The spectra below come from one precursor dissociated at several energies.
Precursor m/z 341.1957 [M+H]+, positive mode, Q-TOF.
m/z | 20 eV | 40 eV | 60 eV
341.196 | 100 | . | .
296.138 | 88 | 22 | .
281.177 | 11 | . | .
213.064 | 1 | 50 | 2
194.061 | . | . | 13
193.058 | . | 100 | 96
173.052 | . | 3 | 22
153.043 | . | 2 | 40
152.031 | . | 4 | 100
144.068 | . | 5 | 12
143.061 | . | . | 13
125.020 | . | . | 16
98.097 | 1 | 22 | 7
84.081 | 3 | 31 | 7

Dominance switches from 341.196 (C17H24F3N4+) to 152.031 (C8H4F2N+) across the collision energy range.
{"fragments": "296.138 C15H17F3N3+, 281.177 C17H21N4+, 213.064 C10H8F3N2+, 193.058 C10H7F2N2+, 173.052 C10H6FN2+, 152.031 C8H4F2N+, 144.068 C9H8N2+, 143.061 C9H7N2+", "formula": "C17H23F3N4", "smiles": "CN(C)C1CCN(CCNc2ccc(C(F)(F)F)c(C#N)c2)CC1"}
